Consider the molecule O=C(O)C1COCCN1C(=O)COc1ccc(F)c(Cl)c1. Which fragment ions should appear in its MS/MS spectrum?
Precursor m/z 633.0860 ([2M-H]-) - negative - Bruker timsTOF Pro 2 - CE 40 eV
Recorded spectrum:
m/e	rel_int	Ion
144.9860	100	C6H3ClFO-
184.9811	42	C8H3ClFO2-
202.9917	36
316.0394	46	C13H12ClFNO5-
Ion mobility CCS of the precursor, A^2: 234.5
